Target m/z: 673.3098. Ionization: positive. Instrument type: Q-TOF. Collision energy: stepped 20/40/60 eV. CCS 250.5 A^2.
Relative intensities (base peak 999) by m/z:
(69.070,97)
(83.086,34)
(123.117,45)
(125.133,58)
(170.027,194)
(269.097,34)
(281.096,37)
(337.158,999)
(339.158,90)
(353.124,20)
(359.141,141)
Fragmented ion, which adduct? [2M+H]+. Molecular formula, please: C17H24N2O3S. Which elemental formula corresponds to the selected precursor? C34H49N4O6S2+. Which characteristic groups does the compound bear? amide, sulfonamide, benzene ring. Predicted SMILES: CC(C)=CC1C(C(=O)NCc2cccc(S(N)(=O)=O)c2)C1(C)C.
